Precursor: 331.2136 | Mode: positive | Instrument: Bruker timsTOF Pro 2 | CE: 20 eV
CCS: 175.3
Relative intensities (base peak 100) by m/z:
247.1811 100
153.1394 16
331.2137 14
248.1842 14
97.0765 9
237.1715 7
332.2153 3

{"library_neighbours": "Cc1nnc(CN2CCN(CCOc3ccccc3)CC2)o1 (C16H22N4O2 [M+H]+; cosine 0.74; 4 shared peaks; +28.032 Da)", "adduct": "[M+H]+", "neutral_mass": "330.2056", "formula": "C18H26N4O2", "groups": "tertiary amine; benzene ring; piperazine", "smiles": "Cc1noc(C2CN(CC(C)(C)Oc3ccccc3)CCN2C)n1"}
